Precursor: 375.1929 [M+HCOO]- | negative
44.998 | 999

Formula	C19H26N2O3
Smiles	CC1CC(NC(=O)CCn2c(=O)oc3ccccc32)CC(C)(C)C1
Instrument	Orbitrap ID-X
Collision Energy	NCE 15
